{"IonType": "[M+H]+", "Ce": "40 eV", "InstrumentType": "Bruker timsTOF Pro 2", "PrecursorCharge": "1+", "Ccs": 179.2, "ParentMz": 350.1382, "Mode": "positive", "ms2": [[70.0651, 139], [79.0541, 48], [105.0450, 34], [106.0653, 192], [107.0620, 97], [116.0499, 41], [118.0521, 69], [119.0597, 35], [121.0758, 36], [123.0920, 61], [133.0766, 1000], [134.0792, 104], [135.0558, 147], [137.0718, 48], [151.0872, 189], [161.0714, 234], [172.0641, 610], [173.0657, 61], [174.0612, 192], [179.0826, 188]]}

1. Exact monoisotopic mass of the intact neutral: 349.1306
2. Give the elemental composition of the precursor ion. C16H21ClN5O2+
3. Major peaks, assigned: 172.0641 C7H11ClN3+, 161.0714 C9H9N2O+, 151.0872 C8H11N2O+, 133.0766 C8H9N2+, 106.0653 C7H8N+
4. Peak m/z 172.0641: C7H11ClN3+
5. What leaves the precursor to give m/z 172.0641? C9H10N2O2
6. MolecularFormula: C16H20ClN5O2
7. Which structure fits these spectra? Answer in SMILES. O=C(c1c[nH]nc1C1CCOCC1)N1CCC(n2cc(Cl)cn2)C1
